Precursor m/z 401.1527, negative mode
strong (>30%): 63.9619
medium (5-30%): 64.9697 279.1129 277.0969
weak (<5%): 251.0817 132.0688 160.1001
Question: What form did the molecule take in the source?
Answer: [M-H]-
Question: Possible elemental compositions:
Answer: C14H23FN8O3S (+0.5 ppm), C21H26N2O4S (-3.4 ppm), C19H20F2N6O2 (-4.0 ppm); 66 CHNOPSFCl formulas within 5 ppm
Question: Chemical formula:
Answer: C21H26N2O4S
Question: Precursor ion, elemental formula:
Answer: C21H25N2O4S-
Question: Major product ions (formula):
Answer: 279.1129 C17H15N2O2-, 64.9697 HO2S-, 63.9619 O2S-
Question: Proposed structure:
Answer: CCCCOc1ccc(C(=O)Nc2ccc(N3CCCCS3(=O)=O)cc2)cc1
Question: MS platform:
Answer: Orbitrap ID-X
Question: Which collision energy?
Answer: 60% (normalized)
